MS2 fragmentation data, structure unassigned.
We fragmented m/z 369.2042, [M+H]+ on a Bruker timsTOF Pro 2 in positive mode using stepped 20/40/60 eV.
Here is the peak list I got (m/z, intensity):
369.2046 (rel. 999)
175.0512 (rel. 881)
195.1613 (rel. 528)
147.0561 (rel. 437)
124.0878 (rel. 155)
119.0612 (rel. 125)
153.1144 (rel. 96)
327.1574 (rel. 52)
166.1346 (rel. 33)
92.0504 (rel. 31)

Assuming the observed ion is [M+H]+, M is 369.2042 - 1.0073 = 368.1969 Da.
Accurate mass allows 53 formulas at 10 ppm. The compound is C19H24N6O2 (+2.3 ppm, 11 rings plus double bonds).
Fragment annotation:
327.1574 C16H19N6O2+, loss of propene (C3H6)
195.1613 C10H19N4+, loss of C9H6N2O2
175.0512 C9H7N2O2+, loss of C10H18N4
153.1144 C7H13N4+, loss of C12H12N2O2
147.0561 C8H7N2O+, loss of C11H18N4O
124.0878 C6H10N3+, loss of C13H15N3O2
119.0612 C7H7N2+, loss of C12H18N4O2
For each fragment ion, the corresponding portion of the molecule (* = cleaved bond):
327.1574 *n1cnnc1C1CCCN(C(=O)c2ccc3[nH]c(=O)n(C)c3c2)C1
195.1613 *N1CCCC(c2nncn2C(C)C)C1
175.0512 *C(=O)c1ccc2[nH]c(=O)n(C)c2c1
153.1144 *N1CCCC(c2nncn2*)C1
Formula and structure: C19H24N6O2; CC(C)n1cnnc1C1CCCN(C(=O)c2ccc3[nH]c(=O)n(C)c3c2)C1
Isomers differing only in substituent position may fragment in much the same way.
